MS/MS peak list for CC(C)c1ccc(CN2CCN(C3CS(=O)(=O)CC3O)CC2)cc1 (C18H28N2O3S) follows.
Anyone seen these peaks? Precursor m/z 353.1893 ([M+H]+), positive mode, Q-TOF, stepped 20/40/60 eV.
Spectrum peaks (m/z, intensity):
> 30 %	105.0703 [C8H9+]	133.1016 [C10H13+]	353.1899 [C18H29N2O3S+]
5–30 %	91.0547 [C7H7+]	117.0703 [C9H9+]	118.0779 [C9H10+]
≤ 5 %	77.0390 [C6H5+]	79.0547 [C6H7+]	93.0703 [C7H9+]	103.0549 [C8H7+]	115.0547 [C9H7+]	131.0858 [C10H11+]
